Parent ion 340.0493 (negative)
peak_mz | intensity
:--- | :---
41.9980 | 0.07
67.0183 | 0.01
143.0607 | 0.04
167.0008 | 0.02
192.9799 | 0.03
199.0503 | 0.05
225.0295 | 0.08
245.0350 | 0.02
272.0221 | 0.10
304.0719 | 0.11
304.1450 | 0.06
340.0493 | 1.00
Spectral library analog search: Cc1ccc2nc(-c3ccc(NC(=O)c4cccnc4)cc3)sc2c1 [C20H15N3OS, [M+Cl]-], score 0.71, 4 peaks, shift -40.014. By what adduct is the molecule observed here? [M-H]-. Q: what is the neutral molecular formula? C17H12ClN3O3. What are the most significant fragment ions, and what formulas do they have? 304.0719 C17H10N3O3-, 272.0221 C13H7ClN3O2-, 225.0295 C12H5N2O3-, 199.0503 C11H7N2O2-, 192.9799 C8H2ClN2O2-, 41.9980 CNO-. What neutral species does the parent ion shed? ClH (hydrogen chloride) to 304.0719. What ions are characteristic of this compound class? 41.9980 = cyanate. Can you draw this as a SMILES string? O=C(Nc1ccc(NC(=O)c2ccco2)c(Cl)c1)c1cccnc1. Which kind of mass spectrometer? Orbitrap ID-X. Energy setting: NCE 20/45/60 merged.
